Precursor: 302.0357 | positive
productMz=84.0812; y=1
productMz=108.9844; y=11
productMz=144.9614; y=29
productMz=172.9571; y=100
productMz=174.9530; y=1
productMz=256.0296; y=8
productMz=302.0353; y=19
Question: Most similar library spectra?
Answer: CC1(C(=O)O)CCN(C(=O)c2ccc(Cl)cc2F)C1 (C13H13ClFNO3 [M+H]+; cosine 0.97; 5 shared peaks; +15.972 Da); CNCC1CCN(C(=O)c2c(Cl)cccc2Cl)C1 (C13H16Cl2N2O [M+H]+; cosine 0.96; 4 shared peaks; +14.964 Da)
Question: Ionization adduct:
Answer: [M+H]+
Question: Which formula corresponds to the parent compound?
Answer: C13H13Cl2NO3
Question: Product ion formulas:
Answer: 256.0296 C12H12Cl2NO+; 172.9571 C7H3Cl2O+; 144.9614 C6H3Cl2+; 108.9844 C6H2Cl+
Question: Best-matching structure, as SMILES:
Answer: CC1(C(=O)O)CCN(C(=O)c2ccc(Cl)cc2Cl)C1
Question: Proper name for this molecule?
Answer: 1-(2,4-dichlorobenzoyl)-3-methylpyrrolidine-3-carboxylic acid
Question: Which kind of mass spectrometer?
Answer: Bruker timsTOF Pro 2
Question: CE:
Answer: stepped 20/40/60 eV
